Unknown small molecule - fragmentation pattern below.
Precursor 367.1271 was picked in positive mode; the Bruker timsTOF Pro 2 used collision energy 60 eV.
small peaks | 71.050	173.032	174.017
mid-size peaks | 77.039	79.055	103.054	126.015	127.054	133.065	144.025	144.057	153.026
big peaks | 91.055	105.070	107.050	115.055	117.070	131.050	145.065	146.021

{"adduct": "[M+H]+", "formula": "C18H17F3N2O3", "smiles": "COCC1(NC(=O)c2cccc(C(F)(F)F)n2)COc2ccccc2C1", "name": "N-[3-(methoxymethyl)-3,4-dihydro-2H-1-benzopyran-3-yl]-6-(trifluoromethyl)pyridine-2-carboxamide"}
